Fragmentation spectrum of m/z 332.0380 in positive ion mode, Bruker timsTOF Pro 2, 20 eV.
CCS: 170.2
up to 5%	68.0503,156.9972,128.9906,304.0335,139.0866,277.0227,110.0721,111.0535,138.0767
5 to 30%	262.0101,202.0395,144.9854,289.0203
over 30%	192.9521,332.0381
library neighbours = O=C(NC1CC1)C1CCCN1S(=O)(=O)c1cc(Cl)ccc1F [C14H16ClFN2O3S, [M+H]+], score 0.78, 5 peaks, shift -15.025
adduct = [M+H]+
formula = C11H11ClFN5O2S
fragments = 262.0101 C10H10ClFNO2S+, 202.0395 C5H8N5O2S+, 192.9521 C6H3ClFO2S+
smiles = O=S(=O)(c1ccc(Cl)cc1F)N1CCC(c2nn[nH]n2)C1
